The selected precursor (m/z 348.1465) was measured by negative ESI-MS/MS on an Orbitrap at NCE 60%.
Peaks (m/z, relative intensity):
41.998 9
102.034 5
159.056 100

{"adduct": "[M-H]-", "neutral_mass": "349.1539", "precursor_ion": "C19H18N5O2-", "fragments": "159.056 C9H7N2O-; 102.034 C7H4N-; 41.998 CNO-", "diagnostic_ions": "41.998 = cyanate", "formula": "C19H19N5O2", "rdbe": "13", "groups": "amide; benzene ring; pyridine; pyrrolidine", "smiles": "O=C(Cc1n[nH]c(=O)c2ccccc12)NC1CCN(c2ccccn2)C1"}
